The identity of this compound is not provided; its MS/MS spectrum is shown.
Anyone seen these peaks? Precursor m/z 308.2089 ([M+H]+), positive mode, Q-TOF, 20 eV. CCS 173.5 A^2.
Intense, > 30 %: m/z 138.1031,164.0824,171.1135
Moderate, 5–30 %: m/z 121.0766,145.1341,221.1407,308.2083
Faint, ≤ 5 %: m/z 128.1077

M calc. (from [M+H]+): 308.2089 - 1.0073 = 307.2016 Da
10 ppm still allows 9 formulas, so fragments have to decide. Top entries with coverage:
C12H26FN5O3 -1.1 ppm, 49%
C15H25N5O2 +2.6 ppm, 100%
C13H30N3O3P -2.8 ppm, 49%
C12H29N5O2S -8.4 ppm, 46%
Formula C15H25N5O2 matches the most product ion signal (+2.6 ppm, 6 rings plus double bonds).
Assign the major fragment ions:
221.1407 C11H17N4O+, loss of morpholine (C4H9NO)
171.1135 C8H15N2O2+, loss of C7H11N3
164.0824 C8H10N3O+, loss of C7H16N2O
145.1341 C7H17N2O+, loss of C8H9N3O
138.1031 C7H12N3+, loss of C8H14N2O2
128.1077 C7H14NO+, loss of C8H12N4O
121.0766 C7H9N2+, loss of C8H17N3O2
Result: 1-[2-(morpholin-4-yl)propyl]-3-{2-[(pyridin-2-yl)amino]ethyl}urea | C15H25N5O2 | N(CCNC(=O)NCC(C)N1CCOCC1)c1ccccn1
